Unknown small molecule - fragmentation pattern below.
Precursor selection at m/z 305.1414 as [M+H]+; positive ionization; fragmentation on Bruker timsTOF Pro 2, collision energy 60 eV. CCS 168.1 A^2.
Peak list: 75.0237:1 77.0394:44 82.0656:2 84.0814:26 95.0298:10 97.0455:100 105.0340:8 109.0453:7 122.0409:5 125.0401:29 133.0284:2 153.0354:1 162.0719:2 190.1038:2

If [M+H]+ is correct, the neutral compound is 305.1414 - 1.0073 = 304.1341 Da.
Mass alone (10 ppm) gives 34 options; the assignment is C15H17FN4O2, error +1.9 ppm, RDBE 9.
Explaining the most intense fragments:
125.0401 C7H6FO+, loss of C8H12N4O
122.0409 C7H5FN+, loss of C8H13N3O2
109.0453 C7H6F+, loss of C8H12N4O2; fluorobenzyl
105.0340 C7H5O+, loss of C8H13FN4O
97.0455 C6H6F+, loss of C9H12N4O2
95.0298 C6H4F+, loss of C9H14N4O2
84.0814 C5H10N+, loss of C10H8FN3O2; tetrahydropyridinium (piperidine type)
Substructures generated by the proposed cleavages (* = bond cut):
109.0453 *C(*)c1ccccc1F
97.0455 *c1ccccc1F
95.0298 *c1ccccc1F
84.0814 *C1CCCN(*)C1
The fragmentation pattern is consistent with O=C(O)C(c1ccccc1F)N1CCCC(n2cncn2)C1, formula C15H17FN4O2.
